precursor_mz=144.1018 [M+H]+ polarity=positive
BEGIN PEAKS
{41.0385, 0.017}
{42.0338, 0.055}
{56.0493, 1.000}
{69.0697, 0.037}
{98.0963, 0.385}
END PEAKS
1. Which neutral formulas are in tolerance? C7H13NO2 (-0.7 ppm)
2. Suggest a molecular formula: C7H13NO2
3. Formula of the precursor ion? C7H14NO2+
4. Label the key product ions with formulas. 98.0963 C6H12N+; 69.0697 C5H9+; 56.0493 C3H6N+; 42.0338 C2H4N+
5. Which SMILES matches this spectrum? CC1CCNC(C(=O)O)C1
6. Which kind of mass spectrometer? Orbitrap ID-X
7. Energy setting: NCE 60%
